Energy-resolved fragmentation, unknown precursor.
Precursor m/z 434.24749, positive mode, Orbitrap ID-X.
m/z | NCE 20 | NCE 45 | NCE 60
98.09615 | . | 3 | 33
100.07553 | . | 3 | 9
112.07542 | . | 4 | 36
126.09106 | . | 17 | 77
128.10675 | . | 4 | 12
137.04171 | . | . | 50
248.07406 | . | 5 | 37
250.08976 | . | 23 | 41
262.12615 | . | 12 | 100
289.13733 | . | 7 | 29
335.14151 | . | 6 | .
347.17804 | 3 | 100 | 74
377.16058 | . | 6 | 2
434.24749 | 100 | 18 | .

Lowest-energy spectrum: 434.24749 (C23H36N3O3S+) on top. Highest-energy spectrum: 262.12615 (C15H20NOS+) on top.
Adduct: [M+H]+
Fragments: 347.17804 C19H27N2O2S+; 289.13733 C16H21N2OS+; 262.12615 C15H20NOS+; 250.08976 C13H16NO2S+; 248.07406 C13H14NO2S+; 137.04171 C8H9S+; 128.10675 C7H14NO+; 126.09106 C7H12NO+
Formula: C23H35N3O3S
Smiles: O=C(NCCCN1CCOCC1)C1CCc2sc(C(=O)N3CCCCCC3)cc2C1
Name: 2-(AZEPANE-1-CARBONYL)-N-[3-(MORPHOLIN-4-YL)PROPYL]-4,5,6,7-TETRAHYDRO-1-BENZOTHIOPHENE-5-CARBOXAMIDE
